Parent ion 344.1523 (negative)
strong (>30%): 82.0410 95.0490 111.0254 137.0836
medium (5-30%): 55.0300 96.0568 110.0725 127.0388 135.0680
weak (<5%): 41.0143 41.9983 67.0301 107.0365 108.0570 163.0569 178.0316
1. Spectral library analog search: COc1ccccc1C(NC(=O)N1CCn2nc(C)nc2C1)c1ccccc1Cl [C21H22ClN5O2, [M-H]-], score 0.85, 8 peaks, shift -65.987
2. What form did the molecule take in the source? [M-H]-
3. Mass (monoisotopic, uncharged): 345.1601
4. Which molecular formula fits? C17H20FN5O2
5. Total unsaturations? 10
6. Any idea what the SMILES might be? Cc1nc2n(n1)CCN(C(=O)NC1CCCOc3cc(F)ccc31)C2
7. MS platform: Orbitrap ID-X
8. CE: 60% (normalized)
